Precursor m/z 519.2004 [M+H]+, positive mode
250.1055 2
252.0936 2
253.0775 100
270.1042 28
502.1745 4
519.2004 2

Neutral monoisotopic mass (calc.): 518.1941
Candidate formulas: C26H26F4N4O3 (-1.9 ppm), C19H40ClN4O4PS2 (+2.7 ppm), C19H33ClF2N4O8 (-4.6 ppm); 203 CHNOPSFCl formulas within 5 ppm
Empirical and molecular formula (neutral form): C26H26F4N4O3
NEUTRAL_LOSSES: H3N (ammonia) to 502.1745
Putative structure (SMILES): NC(=O)C(CC1CC1)C(CCC(F)(F)F)C(=O)NC1N=C(c2ccccc2)c2cccc(F)c2NC1=O
Instrument: Orbitrap ID-X
Collision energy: 20% (normalized)
